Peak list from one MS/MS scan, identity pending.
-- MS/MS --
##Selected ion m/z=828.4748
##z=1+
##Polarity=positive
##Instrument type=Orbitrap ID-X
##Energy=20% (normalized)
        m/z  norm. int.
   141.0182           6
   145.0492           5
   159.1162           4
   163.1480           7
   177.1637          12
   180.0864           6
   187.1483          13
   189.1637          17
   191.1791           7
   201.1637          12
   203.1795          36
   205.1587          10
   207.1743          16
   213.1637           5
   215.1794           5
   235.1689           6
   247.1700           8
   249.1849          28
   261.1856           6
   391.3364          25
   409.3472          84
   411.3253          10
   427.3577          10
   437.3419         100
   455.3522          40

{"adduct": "[M+NH4]+", "formula": "C42H66O15", "class": "Lipids and lipid-like molecules > Prenol lipids > Terpene glycosides", "smiles": "CC1(C)CCC2(C(=O)OC3OC(CO)C(O)C(O)C3O)CCC3(C)C(=CCC4C5(C)CC(O)C(OC6OC(C(=O)O)C(O)C(O)C6O)C(C)(C)C5CCC43C)C2C1", "reported_from": "Galium rivale"}
